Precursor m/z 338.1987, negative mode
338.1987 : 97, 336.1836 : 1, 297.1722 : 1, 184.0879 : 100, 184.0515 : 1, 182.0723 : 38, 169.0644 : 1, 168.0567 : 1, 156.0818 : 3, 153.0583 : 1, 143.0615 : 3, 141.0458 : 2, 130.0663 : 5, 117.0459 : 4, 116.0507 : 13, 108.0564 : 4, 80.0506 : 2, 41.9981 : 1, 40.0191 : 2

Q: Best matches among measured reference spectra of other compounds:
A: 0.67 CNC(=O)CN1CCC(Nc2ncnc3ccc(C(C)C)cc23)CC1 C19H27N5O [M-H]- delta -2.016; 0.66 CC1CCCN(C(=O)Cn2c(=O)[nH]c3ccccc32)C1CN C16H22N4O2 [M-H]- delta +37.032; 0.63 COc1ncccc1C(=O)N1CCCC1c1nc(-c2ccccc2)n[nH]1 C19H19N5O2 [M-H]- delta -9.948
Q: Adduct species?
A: [M-H]-
Q: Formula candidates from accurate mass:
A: C19H25N5O (+0.2 ppm), C11H29N7O3S (+2.1 ppm), C18H29NO5 (+4.1 ppm); 11 CHNOPSFCl formulas within 5 ppm
Q: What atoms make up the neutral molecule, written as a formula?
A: C19H25N5O
Q: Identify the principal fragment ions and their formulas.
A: 184.0879 C11H10N3-, 182.0723 C11H8N3-, 116.0507 C8H6N-
Q: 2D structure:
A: Cc1ccc(Nc2cccc(C(=O)NCC3(C)CCNCC3)c2)nn1
Q: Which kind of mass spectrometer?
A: Orbitrap ID-X, MSn scans merged into one pseudo-MS2
Q: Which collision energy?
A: stepped or merged NCE 20/40/45/60
